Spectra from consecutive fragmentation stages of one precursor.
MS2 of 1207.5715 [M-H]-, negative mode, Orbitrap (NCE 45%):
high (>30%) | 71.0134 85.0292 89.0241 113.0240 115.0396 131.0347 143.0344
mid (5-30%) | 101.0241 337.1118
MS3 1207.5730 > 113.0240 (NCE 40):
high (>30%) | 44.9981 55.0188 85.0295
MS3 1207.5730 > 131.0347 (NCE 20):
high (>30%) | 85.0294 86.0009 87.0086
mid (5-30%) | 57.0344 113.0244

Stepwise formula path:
C57H91O27- -(C52H86O24)-> C5H5O3-
C57H91O27- -(C52H84O23)-> C5H7O4-
Formula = C57H92O27
Smiles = CC1OC(OC2C(OC(=O)C34CCC(C)(C)CC3C3=CCC5C6(C)CC(O)C(OC7OC(CO)C(O)C(O)C7O)C(C)(CO)C6C(O)CC5(C)C3(C)CC4)OCC(O)C2O)C(O)C(O)C1OC1OCC(O)C(OC2OCC(O)(CO)C2O)C1O
Name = Butyroside A
